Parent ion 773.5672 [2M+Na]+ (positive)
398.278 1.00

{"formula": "C22H37N3O2", "instrument": "Bruker timsTOF Pro 2", "collision_energy": "40 eV", "ccs": "276.6"}
